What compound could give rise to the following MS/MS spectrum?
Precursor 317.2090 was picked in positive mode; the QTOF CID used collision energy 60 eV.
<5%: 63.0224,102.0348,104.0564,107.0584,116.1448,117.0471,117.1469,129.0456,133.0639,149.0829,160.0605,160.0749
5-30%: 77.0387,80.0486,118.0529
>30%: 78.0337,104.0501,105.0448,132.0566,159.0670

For [M+H]+ the neutral molecule weighs 317.2090 - 1.0073 = 316.2017.
Within 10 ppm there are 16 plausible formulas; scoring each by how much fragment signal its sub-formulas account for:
C16H24N6O +1.8 ppm, 98%
C15H28N2O5 +6.0 ppm, 24%
C20H28O3 -6.7 ppm, 29%
Checked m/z 105.0448 again - fits C6H5N2+ under C16H24N6O, nothing fits under C20H28O3.
The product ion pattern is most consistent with C16H24N6O (mass error +1.8 ppm, RDBE 8).
Candidate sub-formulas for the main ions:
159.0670 C8H7N4+, loss of C8H18N2O
118.0529 C7H6N2+, loss of C9H19N4O
105.0448 C6H5N2+, loss of C10H20N4O
80.0486 C5H6N+, loss of C11H19N5O
78.0337 C5H4N+, loss of C11H21N5O
77.0387 C6H5+, loss of C10H20N6O
Q: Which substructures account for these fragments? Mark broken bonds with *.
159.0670 *Cc1cccnc1-n1cncn1
105.0448 *NCc1cccnc1*
80.0486 *c1cccnc1*
78.0337 *c1cccnc1*
With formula C16H24N6O, the structure that explains the spectrum is CC(C)CN(C(=O)NCc1cccnc1-n1cncn1)C(C)C.
